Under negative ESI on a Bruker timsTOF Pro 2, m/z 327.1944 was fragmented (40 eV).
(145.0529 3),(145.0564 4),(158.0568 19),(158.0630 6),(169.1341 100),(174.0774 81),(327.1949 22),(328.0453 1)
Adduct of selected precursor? [M-H]-. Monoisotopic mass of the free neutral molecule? 328.2012. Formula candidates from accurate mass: C17H24N6O (+1.6 ppm), C16H28F4O2 (-2.6 ppm), C19H30F2S (-5.9 ppm), C14H28N6OS (-8.7 ppm); 25 CHNOPSFCl formulas within 10 ppm. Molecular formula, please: C17H24N6O. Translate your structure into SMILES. c1ccc(-c2n[nH]c(CNC(=O)C(C)N3CCCCCC3)n2)cn1.
